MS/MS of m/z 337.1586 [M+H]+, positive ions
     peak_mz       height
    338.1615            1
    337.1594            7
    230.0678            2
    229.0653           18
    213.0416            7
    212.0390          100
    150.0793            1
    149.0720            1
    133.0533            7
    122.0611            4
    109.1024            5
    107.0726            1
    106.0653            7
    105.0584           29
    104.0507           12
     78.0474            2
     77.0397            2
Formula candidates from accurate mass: C7H20ClF3N10 (+0.1 ppm), C17H24N2O3S (+1.7 ppm), C18H25O4P (+6.8 ppm); 50 CHNOPSFCl formulas within 10 ppm. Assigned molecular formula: C17H24N2O3S. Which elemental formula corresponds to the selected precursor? C17H25N2O3S+. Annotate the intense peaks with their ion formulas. 212.0390 C9H10NO3S+, 133.0533 C8H7NO+, 109.1024 C8H13+, 105.0584 C7H7N+, 104.0507 C7H6N+. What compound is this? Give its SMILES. Cc1ccc(C(=O)NC2CC23CCCCC3)cc1NS(C)(=O)=O. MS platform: Bruker timsTOF Pro 2. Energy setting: 20/40/60 eV combined. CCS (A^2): 184.0.
